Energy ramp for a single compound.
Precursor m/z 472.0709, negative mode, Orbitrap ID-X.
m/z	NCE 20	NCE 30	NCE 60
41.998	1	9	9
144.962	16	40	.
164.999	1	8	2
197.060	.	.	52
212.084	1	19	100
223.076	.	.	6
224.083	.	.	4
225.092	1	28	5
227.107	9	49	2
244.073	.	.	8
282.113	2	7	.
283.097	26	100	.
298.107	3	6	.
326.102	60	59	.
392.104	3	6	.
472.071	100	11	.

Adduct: [M-H]-
Formula: C24H21Cl2NO5
Smiles: COc1cccc(OC)c1-c1ccc(CC(NC(=O)c2c(Cl)cccc2Cl)C(=O)O)cc1
